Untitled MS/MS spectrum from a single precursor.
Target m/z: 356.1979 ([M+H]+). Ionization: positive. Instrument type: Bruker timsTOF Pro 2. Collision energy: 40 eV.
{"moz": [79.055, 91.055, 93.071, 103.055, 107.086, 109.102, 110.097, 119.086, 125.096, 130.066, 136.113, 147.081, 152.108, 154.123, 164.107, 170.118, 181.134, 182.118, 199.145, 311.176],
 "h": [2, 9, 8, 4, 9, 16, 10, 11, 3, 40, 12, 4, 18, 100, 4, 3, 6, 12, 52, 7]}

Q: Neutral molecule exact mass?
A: 355.1896
Q: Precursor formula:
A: C20H26N3O3+
Q: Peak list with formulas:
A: 199.145 C10H19N2O2+; 182.118 C10H16NO2+; 154.123 C9H16NO+; 152.108 C9H14NO+; 136.113 C9H14N+; 130.066 C9H8N+; 119.086 C9H11+; 109.102 C8H13+
Q: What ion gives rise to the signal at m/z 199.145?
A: C10H19N2O2+
Q: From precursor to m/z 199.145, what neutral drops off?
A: C10H7NO
Q: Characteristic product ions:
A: 91.055 = benzyl/tropylium
Q: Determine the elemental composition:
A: C20H25N3O3
Q: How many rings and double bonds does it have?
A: 10
Q: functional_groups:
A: amide, nitrile, benzene ring, piperidine
Q: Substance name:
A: (2R,5S)-5-{1-[3-(4-cyanophenyl)propanoyl]piperidin-4-yl}oxolane-2-carboxamide
Q: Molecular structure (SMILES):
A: N#Cc1ccc(CCC(=O)N2CCC(C3CCC(C(N)=O)O3)CC2)cc1
